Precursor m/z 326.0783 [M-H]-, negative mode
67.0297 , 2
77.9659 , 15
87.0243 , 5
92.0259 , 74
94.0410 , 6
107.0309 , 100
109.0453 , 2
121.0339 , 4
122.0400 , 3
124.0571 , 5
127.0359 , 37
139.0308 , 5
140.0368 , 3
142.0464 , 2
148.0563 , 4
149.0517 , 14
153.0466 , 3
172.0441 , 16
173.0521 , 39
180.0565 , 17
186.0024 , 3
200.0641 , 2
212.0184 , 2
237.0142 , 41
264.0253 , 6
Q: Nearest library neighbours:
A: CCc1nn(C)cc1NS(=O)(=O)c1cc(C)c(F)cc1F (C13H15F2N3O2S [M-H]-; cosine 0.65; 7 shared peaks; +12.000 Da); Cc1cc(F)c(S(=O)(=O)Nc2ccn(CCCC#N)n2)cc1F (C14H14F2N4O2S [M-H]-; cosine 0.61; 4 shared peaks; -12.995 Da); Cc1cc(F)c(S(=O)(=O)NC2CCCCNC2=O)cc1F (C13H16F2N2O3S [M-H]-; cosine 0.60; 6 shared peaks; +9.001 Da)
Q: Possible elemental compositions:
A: C14H15F2N3O2S (+0.8 ppm), C12H17F3NO4P (+2.6 ppm), C11H14ClN7O3 (+2.8 ppm), C13H14FN3O6 (-3.3 ppm), C11H13F4N3O4 (+4.2 ppm); 69 CHNOPSFCl formulas within 10 ppm
Q: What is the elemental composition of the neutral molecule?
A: C14H15F2N3O2S
Q: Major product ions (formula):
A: 127.0359 C7H5F2-, 92.0259 C4H2N3-, 77.9659 NO2S-
Q: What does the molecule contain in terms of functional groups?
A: sulfonamide, benzene ring, imidazole, aryl fluoride
Q: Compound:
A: 2,4-difluoro-5-methyl-N-{5-methyl-5H,6H,7H-pyrrolo[1,2-a]imidazol-7-yl}benzene-1-sulfonamide
Q: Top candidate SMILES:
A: Cc1cc(S(=O)(=O)NC2CC(C)n3ccnc32)c(F)cc1F
Q: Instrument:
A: Bruker timsTOF Pro 2
Q: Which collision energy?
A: 60 eV
Q: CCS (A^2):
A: 171.1
